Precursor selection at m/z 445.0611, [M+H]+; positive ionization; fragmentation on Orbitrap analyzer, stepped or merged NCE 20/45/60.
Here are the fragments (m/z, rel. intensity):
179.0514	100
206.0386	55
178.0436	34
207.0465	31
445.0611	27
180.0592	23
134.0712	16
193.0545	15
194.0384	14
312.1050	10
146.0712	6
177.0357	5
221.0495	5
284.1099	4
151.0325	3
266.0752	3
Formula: C17H15F3N4O3S2
Smiles: Cc1nnc2sc(C(=O)NCc3ccc(S(=O)(=O)C(F)(F)F)cc3)c(N)c2c1C
